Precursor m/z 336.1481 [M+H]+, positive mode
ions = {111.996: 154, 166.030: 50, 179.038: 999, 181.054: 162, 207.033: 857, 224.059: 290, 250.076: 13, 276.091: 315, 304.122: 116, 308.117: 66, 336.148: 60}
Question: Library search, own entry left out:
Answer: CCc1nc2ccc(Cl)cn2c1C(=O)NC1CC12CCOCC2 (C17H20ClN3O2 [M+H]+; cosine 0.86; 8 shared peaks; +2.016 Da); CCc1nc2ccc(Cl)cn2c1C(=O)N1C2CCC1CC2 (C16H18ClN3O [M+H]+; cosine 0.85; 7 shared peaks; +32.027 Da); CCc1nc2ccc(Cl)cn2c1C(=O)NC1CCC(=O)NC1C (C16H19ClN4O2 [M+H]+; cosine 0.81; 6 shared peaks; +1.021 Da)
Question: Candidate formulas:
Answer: C17H22ClN3O2 (+2.3 ppm), C15H21N5O2S (-2.3 ppm), C12H24F3NO4S (+9.0 ppm); 49 CHNOPSFCl formulas within 10 ppm
Question: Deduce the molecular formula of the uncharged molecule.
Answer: C17H22ClN3O2
Question: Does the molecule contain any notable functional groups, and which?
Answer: amide; methoxy; pyridine; imidazole; aryl chloride
Question: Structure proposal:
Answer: CCc1nc2ccc(Cl)cn2c1C(=O)NC(C)C1(OC)CCC1
Question: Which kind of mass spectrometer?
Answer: Bruker timsTOF Pro 2
Question: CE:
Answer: 40 eV
Question: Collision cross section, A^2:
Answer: 182.0
